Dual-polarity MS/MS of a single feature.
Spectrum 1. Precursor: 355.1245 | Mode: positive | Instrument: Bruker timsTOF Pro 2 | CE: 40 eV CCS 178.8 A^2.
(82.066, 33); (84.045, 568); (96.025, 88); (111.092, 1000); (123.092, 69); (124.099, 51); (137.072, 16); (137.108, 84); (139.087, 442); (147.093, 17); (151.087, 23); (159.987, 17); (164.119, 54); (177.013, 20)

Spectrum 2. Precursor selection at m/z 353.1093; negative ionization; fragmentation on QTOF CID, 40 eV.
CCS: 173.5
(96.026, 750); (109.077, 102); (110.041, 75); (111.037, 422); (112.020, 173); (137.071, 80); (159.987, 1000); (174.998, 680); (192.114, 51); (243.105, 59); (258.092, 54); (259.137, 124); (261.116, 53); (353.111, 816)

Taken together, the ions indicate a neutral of 354.1172 from 355.1245 as [M+H]+, 354.1166 from 353.1093 as [M-H]-.
1. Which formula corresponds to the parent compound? C15H19FN4O3S
2. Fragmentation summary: from the [M-H]- precursor, 174.998 C5H4FN2O2S-, 159.987 C5H3FNO2S-, 137.071 C7H9N2O-, 109.077 C6H9N2-, 96.026 C5H3FN-
3. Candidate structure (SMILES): Cc1nn(C)c(C)c1C1OCCC1NS(=O)(=O)c1cncc(F)c1
